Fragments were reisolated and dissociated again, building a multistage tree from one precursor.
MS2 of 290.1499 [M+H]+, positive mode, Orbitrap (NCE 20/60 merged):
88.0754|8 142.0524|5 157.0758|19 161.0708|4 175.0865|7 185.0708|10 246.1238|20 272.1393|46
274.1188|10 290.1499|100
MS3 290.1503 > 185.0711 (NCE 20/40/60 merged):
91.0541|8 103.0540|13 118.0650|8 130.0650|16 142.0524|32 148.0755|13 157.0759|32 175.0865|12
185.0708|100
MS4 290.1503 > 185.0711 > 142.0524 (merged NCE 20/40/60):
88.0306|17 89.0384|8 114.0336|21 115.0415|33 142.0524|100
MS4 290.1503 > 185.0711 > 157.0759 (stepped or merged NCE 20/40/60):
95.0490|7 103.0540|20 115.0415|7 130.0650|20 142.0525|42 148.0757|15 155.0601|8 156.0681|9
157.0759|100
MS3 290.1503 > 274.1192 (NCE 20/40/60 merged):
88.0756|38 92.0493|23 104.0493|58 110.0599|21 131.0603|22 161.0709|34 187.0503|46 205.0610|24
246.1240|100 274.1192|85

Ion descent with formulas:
C15H20N3O3+ -(C4H11NO2)-> C11H9N2O+ -(C2H3O)-> C9H6N2+
C15H20N3O3+ -(C4H11NO2)-> C11H9N2O+ -(CO)-> C10H9N2+
C15H20N3O3+ -(CH4)-> C14H16N3O3+
1. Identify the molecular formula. C15H19N3O3
2. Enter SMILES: Cc1cc(C(C)O)c2nc(N3CCOCC3)cc(=O)n2c1
